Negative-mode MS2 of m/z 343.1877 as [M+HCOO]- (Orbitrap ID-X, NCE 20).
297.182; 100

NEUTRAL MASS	298.1893
FORMULA	C15H26N2O4
FRAGMENTS	297.182 C15H25N2O4-
SMILES	CC(C)(C)C(=O)NCC(=O)N1CCC(CCC(=O)O)CC1
